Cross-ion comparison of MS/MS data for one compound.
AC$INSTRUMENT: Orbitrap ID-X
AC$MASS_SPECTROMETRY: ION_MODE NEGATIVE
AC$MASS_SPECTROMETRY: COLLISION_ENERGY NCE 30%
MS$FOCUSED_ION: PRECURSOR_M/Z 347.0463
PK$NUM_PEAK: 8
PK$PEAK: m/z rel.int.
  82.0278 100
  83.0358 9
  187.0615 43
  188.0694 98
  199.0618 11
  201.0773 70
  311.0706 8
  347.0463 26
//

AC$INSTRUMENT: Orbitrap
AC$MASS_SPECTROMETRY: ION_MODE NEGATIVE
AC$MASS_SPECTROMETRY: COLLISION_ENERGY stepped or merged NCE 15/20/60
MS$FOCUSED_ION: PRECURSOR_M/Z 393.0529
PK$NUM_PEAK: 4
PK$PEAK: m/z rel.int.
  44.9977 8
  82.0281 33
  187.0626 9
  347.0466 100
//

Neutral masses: 348.0536 from 347.0463 as [M-H]-; 348.0547 from 393.0529 as [M+HCOO]-.
Formula: C16H14Cl2N4O
Fragments: from the [M+HCOO]- precursor, 347.0466 C16H13Cl2N4O-; 187.0626 C9H7N4O-; 82.0281 C2H2N4-
Smiles: Clc1ccc(COc2cccc(CNc3ncn[nH]3)c2)c(Cl)c1
